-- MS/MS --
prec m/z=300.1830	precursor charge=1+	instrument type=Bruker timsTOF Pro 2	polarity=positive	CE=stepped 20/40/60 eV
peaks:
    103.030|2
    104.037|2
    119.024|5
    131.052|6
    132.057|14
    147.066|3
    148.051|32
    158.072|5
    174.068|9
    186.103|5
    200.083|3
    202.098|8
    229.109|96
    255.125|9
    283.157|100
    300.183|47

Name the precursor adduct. [M+H]+. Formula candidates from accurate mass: C13H22FN5O2 (-0.1 ppm), C16H21N5O (+3.7 ppm), C10H23F2N5O3 (-3.9 ppm), C12H26FNO6 (+4.4 ppm), C12H27ClFN3O2 (-6.2 ppm); 15 CHNOPSFCl formulas within 10 ppm. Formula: C16H21N5O. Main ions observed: 283.157 C16H19N4O+; 255.125 C14H15N4O+; 229.109 C12H13N4O+; 202.098 C11H12N3O+; 200.083 C11H10N3O+; 174.068 C9H8N3O+; 158.072 C9H8N3+; 148.051 C7H6N3O+. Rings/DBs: 9. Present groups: primary amine; pyridine; piperidine. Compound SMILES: CC1(c2nc(-c3ccc(N4CCC(N)CC4)nc3)no2)CC1.
